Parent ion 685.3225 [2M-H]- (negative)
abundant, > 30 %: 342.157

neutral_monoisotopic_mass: 343.1644. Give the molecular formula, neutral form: C17H21N5O3. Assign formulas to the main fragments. 342.157 C17H20N5O3-. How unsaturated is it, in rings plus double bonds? 10. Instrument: Bruker timsTOF Pro 2. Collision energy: 20 eV. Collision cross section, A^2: 270.2.
